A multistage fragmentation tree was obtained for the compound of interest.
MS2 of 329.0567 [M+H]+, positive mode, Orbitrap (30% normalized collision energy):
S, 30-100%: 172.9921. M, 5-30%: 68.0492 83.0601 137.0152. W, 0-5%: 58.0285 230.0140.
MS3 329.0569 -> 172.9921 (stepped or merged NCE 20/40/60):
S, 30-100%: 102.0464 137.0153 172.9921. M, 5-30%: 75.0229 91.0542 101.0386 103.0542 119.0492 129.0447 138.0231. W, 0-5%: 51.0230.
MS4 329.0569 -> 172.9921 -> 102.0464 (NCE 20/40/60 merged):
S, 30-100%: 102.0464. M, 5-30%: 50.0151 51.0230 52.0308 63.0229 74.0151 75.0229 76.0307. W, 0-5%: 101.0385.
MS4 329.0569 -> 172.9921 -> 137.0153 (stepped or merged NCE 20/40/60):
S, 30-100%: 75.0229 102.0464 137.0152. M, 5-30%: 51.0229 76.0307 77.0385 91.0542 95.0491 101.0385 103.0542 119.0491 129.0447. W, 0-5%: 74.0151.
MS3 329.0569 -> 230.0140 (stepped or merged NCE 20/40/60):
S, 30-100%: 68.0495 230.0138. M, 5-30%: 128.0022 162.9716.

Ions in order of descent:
C13H15Cl2N4O2+ -(C5H8N4O2)-> C8H7Cl2+ -(Cl2H)-> C8H6+
C13H15Cl2N4O2+ -(C5H8N4O2)-> C8H7Cl2+ -(ClH)-> C8H6Cl+
C13H15Cl2N4O2+ -(C3H5N3O)-> C10H10Cl2NO+
{"formula": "C13H14Cl2N4O2", "smiles": "CC(NC(=O)Cn1cc(CO)nn1)c1ccc(Cl)cc1Cl"}
